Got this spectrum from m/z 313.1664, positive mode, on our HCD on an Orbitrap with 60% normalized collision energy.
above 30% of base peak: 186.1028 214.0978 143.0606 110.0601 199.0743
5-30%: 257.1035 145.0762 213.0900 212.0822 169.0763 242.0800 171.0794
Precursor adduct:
[M+H]+
Formula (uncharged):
C17H20N4O2
Best-matching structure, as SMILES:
CCC(C)NC(=O)c1cc2c(=O)n3cccc(C)c3nc2n1C
